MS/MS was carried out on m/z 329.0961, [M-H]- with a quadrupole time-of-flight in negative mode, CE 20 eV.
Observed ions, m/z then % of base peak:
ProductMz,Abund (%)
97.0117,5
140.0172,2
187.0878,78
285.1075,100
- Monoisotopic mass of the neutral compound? 330.1038
- what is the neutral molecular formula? C17H18N2O3S
- Name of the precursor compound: 4-{[2-(3-methylphenyl)-3-oxopiperazin-1-yl]methyl}thiophene-2-carboxylic acid
- 2D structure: Cc1cccc(C2C(=O)NCCN2Cc2csc(C(=O)O)c2)c1
